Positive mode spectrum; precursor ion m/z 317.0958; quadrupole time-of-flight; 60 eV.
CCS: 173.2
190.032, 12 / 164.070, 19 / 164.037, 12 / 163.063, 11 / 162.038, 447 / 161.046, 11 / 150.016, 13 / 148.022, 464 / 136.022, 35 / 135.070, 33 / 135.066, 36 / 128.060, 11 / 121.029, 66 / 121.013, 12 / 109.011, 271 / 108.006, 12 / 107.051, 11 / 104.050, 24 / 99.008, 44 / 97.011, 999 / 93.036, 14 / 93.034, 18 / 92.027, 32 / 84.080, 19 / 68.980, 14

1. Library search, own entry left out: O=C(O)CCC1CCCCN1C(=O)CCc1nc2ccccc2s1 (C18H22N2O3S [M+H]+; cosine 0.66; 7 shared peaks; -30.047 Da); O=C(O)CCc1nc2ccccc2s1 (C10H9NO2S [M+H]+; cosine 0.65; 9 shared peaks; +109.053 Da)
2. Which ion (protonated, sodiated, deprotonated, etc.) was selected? [M+H]+
3. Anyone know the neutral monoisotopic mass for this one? 316.0882
4. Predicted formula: C16H16N2O3S
5. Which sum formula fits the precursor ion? C16H17N2O3S+
6. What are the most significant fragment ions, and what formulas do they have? 121.029 C7H5O2+, 97.011 C5H5S+, 92.027 C6H4O+
7. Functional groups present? amide, lactam, benzene ring, piperazine, thiophene
8. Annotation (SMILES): O=C1CN(C(=O)c2cccc(OCc3cccs3)c2)CCN1
